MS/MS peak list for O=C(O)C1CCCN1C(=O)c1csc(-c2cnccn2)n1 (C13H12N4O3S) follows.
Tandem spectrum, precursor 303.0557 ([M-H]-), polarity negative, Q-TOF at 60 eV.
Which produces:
INTENSE (30-100%) at m/z 154.0327.
MODERATE (5-30%) at m/z 83.9668, 83.9907, 84.9757, 107.0612, 126.0022.
FAINT (0-5%) at m/z 65.9983, 98.0062, 118.0407, 138.0136, 169.0527.
